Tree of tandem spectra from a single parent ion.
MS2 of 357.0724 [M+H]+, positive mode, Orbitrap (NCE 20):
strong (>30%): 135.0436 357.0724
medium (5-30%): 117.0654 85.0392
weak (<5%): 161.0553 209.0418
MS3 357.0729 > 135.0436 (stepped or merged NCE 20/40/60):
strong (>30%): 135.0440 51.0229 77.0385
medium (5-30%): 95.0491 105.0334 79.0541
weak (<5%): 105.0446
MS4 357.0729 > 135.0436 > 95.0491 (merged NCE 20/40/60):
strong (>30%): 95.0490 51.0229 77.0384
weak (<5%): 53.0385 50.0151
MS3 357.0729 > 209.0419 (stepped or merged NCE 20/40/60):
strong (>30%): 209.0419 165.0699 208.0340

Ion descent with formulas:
C18H17N2O2S2+ -(C10H10N2S2)-> C8H7O2+ -(C2O)-> C6H7O+
Question: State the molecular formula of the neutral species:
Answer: C18H16N2O2S2
Question: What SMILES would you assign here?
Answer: c1nc(SCc2ccc3c(c2)OCO3)c2c3c(sc2n1)CCCC3
